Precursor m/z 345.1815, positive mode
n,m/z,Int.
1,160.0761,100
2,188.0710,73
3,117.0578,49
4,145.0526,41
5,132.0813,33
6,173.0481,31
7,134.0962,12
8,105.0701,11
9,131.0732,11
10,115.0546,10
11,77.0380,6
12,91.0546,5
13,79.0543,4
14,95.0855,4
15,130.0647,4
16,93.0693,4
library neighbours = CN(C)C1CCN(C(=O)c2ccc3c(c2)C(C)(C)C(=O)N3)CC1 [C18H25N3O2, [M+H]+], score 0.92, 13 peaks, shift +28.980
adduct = [M+H]+
formula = C19H24N2O4
precursor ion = C19H25N2O4+
fragments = 188.0710 C11H10NO2+, 160.0761 C10H10NO+, 117.0578 C8H7N+
rdbe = 9
smiles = CC1(C)C(=O)Nc2ccc(C(=O)NC3CCOC34CCOCC4)cc21
name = N-{1,8-dioxaspiro[4.5]decan-4-yl}-3,3-dimethyl-2-oxo-2,3-dihydro-1H-indole-5-carboxamide
instrument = Bruker timsTOF Pro 2
collision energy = 60 eV
ccs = 188.4
